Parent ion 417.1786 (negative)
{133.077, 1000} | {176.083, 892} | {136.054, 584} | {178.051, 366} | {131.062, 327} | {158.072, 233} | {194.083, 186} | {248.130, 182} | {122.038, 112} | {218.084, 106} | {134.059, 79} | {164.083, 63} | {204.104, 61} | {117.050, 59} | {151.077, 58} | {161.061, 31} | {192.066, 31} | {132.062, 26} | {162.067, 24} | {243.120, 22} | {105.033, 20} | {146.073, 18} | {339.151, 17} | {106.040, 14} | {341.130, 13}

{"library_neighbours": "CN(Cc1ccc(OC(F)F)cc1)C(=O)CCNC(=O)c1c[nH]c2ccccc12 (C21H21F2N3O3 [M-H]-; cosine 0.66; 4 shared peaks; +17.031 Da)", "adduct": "[M+HCOO]-", "neutral_mass": "372.1798", "formula": "C19H24N4O4", "smiles": "c1(C)c(OC)cc(C(=O)NCC2CCn3ncc(C(N)=O)c3C2)cc1OC", "instrument": "Bruker timsTOF Pro 2", "collision_energy": "60 eV", "ccs": "203.7"}
